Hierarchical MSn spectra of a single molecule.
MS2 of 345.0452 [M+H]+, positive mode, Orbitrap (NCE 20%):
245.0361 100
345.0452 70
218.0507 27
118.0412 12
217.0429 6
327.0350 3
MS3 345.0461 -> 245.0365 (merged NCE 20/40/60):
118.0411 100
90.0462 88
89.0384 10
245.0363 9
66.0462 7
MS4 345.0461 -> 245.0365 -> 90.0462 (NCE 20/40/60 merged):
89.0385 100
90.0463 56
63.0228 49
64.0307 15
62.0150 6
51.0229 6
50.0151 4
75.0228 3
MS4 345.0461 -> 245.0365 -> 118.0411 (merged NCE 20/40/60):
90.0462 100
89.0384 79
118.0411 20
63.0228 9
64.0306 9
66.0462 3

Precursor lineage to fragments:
C17H14ClN2O2S+ -(C3H4N2S)-> C14H10ClO2+ -(C7H4ClO2)-> C7H6+
C17H14ClN2O2S+ -(C3H4N2S)-> C14H10ClO2+ -(C6H4ClO)-> C8H6O+
Give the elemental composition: C17H13ClN2O2S
SMILES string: O=C(Nc1nccs1)c1ccc(COc2ccc(Cl)cc2)cc1
